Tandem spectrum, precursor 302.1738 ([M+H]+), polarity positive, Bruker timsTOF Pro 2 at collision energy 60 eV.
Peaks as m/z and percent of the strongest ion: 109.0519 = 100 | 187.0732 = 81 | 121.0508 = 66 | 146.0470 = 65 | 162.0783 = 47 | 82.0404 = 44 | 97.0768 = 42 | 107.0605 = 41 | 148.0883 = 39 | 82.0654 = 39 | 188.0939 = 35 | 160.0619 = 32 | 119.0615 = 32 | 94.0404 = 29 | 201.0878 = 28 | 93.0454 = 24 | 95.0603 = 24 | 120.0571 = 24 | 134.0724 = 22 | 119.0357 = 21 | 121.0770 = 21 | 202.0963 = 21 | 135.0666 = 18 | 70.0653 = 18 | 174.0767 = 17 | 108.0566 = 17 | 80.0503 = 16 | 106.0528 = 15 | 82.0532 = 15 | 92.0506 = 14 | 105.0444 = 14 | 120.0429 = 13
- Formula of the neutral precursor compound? C14H19N7O
- Putative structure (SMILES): O=C(CN1CCN(c2cncc3ncnn23)CC1)NC1CC1
- Which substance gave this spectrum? N-cyclopropyl-2-(4-{[1,2,4]triazolo[1,5-a]pyrazin-5-yl}piperazin-1-yl)acetamide
